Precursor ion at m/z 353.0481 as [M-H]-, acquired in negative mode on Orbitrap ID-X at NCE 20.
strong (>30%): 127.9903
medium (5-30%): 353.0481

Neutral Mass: 354.0553
Formula: C14H15ClN4O3S
Groups: amide, sulfonamide, pyridine, pyrazole, aryl chloride
Smiles: O=S(=O)(NC(=O)c1cnn2c1CC(C)CC2)c1ccc(Cl)cn1
